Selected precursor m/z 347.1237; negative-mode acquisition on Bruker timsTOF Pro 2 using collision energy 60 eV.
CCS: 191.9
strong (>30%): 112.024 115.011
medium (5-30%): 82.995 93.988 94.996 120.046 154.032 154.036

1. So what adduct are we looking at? [M-H]-
2. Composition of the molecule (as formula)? C18H21FN2O2S
3. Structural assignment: c1cc(F)ccc1C(C)(C)CNC(=O)c1ccc(CNC(C)=O)s1
